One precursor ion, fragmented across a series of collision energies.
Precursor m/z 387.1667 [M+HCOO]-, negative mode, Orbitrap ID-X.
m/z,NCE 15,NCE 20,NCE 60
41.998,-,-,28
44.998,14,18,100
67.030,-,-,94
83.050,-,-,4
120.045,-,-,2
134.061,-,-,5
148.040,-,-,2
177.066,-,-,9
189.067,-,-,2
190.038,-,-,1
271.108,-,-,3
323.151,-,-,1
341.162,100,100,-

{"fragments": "341.162 C18H21N4O3-; 67.030 C3H3N2-; 41.998 CNO-", "formula": "C18H22N4O3", "smiles": "C1COc2ncc(C(=O)NC3CC(Cn4cccn4)CC3O)cc2C1", "name": "rac-N-[(1R,2R)-2-hydroxy-4-[(1H-pyrazol-1-yl)methyl]cyclopentyl]-2H,3H,4H-pyrano[2,3-b]pyridine-6-carboxamide"}
